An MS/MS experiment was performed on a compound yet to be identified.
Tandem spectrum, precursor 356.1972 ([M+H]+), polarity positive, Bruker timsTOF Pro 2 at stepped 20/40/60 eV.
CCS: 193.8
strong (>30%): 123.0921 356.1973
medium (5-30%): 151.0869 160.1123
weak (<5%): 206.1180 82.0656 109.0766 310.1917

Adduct [M+H]+ -> M = 356.1972 - 1.0073 = 355.1899 Da
For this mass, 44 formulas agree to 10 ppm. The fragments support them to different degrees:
C20H25N3O3 +0.9 ppm, 100%
C13H25N9OS -1.0 ppm, 99%
C14H26N7O2P +3.8 ppm, 100%
C13H22FN9O2 +5.3 ppm, 100%
Candidate C20H25N3O3 preferred (+0.9 ppm, RDBE 10); candidates such as C14H26N7O2P achieve the same coverage only with more heteroatom kinds.
Proposed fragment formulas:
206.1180 C12H16NO2+, loss of C8H10N2O
160.1123 C11H14N+, loss of C9H12N2O3
151.0869 C8H11N2O+, loss of C12H15NO2
123.0921 C7H11N2+, loss of C13H15NO3
82.0656 C5H8N+, loss of C15H18N2O3
Match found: C20H25N3O3 / Cc1nn(C)c(C)c1CC(=O)N1CCC(C(=O)O)(c2ccccc2)CC1
